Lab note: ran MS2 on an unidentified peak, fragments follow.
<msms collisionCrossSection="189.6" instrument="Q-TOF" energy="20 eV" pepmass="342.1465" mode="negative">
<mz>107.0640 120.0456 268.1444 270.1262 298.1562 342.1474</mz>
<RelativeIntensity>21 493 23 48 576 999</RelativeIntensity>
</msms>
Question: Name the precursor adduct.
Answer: [M-H]-
Question: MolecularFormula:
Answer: C18H21N3O4
Question: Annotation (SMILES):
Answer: CCn1nccc1C1OCCC1CNC(=O)c1cccc(C(=O)O)c1
